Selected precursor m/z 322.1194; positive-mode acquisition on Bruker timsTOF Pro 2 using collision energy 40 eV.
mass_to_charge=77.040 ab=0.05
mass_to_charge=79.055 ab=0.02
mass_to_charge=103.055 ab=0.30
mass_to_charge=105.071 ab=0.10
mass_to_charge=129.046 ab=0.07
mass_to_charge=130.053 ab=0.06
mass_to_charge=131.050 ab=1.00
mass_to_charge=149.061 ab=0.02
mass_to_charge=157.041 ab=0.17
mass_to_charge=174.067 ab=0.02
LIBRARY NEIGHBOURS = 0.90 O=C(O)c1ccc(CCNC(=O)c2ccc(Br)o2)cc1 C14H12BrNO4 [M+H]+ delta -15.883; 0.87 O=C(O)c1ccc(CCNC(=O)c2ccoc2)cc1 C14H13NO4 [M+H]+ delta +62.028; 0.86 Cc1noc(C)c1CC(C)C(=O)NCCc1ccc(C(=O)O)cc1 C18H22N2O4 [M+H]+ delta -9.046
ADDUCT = [M+H]+
FORMULA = C18H15N3O3
PRECURSOR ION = C18H16N3O3+
FRAGMENTS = 157.041 C9H5N2O+, 131.050 C9H7O+, 129.046 C8H5N2+, 105.071 C8H9+, 103.055 C8H7+
SMILES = O=C(O)c1ccc(CCNC(=O)c2ccc3nccnc3c2)cc1
NAME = 4-{2-[(quinoxalin-6-yl)formamido]ethyl}benzoic acid
